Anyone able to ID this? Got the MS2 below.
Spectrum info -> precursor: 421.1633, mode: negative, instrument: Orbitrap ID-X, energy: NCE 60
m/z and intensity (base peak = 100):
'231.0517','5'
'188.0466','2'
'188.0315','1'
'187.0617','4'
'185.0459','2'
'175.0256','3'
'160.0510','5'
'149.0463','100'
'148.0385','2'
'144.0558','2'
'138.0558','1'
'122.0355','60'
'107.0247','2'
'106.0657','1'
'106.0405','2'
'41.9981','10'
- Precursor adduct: [M-H]-
- Write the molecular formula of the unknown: C21H22N6O4
- Substructures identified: amide, lactam, benzene ring, pyridine, piperazine, imidazole
- What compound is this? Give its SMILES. Cc1ccc(N2CCN(C(=O)CCC(=O)Nc3ccc4[nH]c(=O)[nH]c4n3)CC2=O)cc1
